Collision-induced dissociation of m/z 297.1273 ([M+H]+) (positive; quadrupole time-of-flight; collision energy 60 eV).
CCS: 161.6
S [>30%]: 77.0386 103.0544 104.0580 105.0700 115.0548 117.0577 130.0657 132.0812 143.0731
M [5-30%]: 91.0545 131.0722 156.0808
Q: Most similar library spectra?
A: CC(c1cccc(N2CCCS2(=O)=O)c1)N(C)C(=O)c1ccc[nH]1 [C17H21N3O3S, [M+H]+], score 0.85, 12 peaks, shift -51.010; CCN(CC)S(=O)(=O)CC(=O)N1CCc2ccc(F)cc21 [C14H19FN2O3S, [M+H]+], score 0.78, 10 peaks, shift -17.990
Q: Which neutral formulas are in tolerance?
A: C14H20N2O3S (+1.9 ppm), C13H22ClFO4 (+3.2 ppm), C8H21N6O2PS (+5.4 ppm); 33 CHNOPSFCl formulas within 10 ppm
Q: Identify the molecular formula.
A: C14H20N2O3S
Q: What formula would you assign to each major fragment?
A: 132.0812 C9H10N+; 117.0577 C8H7N+; 103.0544 C8H7+
Q: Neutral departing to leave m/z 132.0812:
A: C5H11NO3S
Q: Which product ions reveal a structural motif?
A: 91.0545 = benzyl/tropylium, 77.0386 = phenyl
Q: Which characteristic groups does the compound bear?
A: amide; aniline nitrogen; sulfonamide; benzene ring
Q: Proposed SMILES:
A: c1(N2CCCS2(=O)=O)cccc(C(C)N(C)C(C)=O)c1
